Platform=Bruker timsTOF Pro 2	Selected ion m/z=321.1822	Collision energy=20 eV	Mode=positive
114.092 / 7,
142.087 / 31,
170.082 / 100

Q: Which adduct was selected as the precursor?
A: [M+H]+
Q: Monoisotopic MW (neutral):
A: 320.1736
Q: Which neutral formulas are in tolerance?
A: C17H24N2O4 (+4.1 ppm), C11H25N6O3P (+7.3 ppm), C13H26FN4O2P (-8.8 ppm); 28 CHNOPSFCl formulas within 10 ppm
Q: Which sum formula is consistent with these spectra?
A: C17H24N2O4
Q: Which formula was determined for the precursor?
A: C17H25N2O4+
Q: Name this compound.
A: 2-(3-hydroxy-2-oxoazepan-1-yl)-N-[2-(2-methoxyphenyl)ethyl]acetamide
Q: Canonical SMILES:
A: COc1ccccc1CCNC(=O)CN1CCCCC(O)C1=O
